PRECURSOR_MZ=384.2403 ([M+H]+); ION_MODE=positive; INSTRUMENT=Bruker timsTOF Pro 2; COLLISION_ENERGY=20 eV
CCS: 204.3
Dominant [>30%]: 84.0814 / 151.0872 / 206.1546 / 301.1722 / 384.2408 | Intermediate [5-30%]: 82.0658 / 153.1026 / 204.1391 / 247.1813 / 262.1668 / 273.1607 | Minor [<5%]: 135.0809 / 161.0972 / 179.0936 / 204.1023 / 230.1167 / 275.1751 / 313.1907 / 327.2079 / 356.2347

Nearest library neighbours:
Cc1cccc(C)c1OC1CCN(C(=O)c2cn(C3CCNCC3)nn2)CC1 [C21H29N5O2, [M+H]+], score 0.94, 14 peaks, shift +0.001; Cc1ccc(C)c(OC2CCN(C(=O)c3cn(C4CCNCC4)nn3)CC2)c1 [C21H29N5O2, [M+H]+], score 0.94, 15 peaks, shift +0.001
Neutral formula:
C21H29N5O2
Looking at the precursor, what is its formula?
C21H30N5O2+
Assign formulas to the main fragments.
262.1668 C13H20N5O+; 206.1546 C13H20NO+; 204.1391 C13H18NO+; 204.1023 C12H14NO2+; 179.0936 C8H11N4O+; 84.0814 C5H10N+; 82.0658 C5H8N+
Notable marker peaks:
84.0814 = tetrahydropyridinium (piperidine type)
2D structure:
Cc1ccc(OC2CCN(C(=O)c3cn(C4CCNCC4)nn3)CC2)cc1C
